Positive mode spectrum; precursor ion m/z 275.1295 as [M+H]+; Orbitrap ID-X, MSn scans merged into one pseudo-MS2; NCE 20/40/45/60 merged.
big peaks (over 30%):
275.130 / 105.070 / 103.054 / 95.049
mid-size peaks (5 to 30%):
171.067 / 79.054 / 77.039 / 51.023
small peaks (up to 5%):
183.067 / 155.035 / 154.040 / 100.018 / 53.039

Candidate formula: C17H14N4
Unsaturation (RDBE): 13
Identified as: Senexin A
Structure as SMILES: N#Cc1ccc2ncnc(NCCc3ccccc3)c2c1
